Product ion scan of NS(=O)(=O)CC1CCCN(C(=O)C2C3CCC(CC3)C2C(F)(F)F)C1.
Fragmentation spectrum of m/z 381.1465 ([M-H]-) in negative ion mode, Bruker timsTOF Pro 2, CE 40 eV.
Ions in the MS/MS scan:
177.0711 999
79.9813 996 H2NO2S-
381.1473 974 C16H24F3N2O3S-
361.1406 345 C16H23F2N2O3S-
78.9734 79 HNO2S-
257.1649 69
179.0746 40
240.1404 37
Collision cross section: 181.0
